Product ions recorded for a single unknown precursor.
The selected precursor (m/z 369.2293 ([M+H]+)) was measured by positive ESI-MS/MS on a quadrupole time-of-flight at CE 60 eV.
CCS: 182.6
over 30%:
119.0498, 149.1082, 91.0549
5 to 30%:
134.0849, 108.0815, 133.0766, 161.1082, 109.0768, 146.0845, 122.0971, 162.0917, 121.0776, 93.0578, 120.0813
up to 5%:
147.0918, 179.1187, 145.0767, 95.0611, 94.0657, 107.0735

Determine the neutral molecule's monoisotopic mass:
368.2212
Annotated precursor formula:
C21H29N4O2+
Top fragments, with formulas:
149.1082 C9H13N2+, 134.0849 C8H10N2+, 119.0498 C8H7O+, 108.0815 C7H10N+, 91.0549 C7H7+
Fragment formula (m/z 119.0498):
C8H7O+
To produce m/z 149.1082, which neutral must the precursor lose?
C12H16N2O2
Diagnostic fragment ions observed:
91.0549 = benzyl/tropylium
Give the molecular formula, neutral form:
C21H28N4O2
How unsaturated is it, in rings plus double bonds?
10
Substructures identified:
amide; tertiary amine; benzene ring; imidazole
Tentative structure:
CN(C)C(=O)c1cccc(CN2CCc3c(ncn3C)C23CCOCC3)c1
